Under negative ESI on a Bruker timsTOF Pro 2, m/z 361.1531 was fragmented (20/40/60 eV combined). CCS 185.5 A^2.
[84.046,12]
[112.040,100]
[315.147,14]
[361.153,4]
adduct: [M+HCOO]-
neutral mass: 316.1535
candidate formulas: C13H27ClF2N2S (-0.8 ppm), C9H20N10OS (+2.1 ppm), C16H20N4O3 (+4.3 ppm), C16H28O2S2 (+5.8 ppm); 36 CHNOPSFCl formulas within 10 ppm
formula: C16H20N4O3
fragments: 315.147 C16H19N4O3-; 112.040 C5H6NO2-; 84.046 C4H6NO-
smiles: CNC(=O)C1CC(=O)N(C2CN(C(=O)c3cncc(C)c3)C2)C1
name: N-methyl-1-[1-(5-methylpyridine-3-carbonyl)azetidin-3-yl]-5-oxopyrrolidine-3-carboxamide
